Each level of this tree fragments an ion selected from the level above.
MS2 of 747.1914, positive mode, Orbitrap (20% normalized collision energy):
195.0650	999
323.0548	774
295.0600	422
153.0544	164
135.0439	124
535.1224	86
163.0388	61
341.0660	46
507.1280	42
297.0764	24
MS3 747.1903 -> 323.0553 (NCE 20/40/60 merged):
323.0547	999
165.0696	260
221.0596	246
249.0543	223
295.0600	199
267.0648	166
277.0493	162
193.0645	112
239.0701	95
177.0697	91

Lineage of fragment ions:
C38H35O16+ -(C20H24O10)-> C18H11O6+
{"adduct": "[M+H]+", "formula": "C38H34O16", "smiles": "COC(=O)C(Cc1ccc(O)c(O)c1)OC(=O)C=Cc1ccc(O)c2c1C(C(=O)OC(Cc1ccc(O)c(O)c1)C(=O)OC)C(c1ccc(O)c(O)c1)O2", "name": "Dimethyl lithospermate B"}
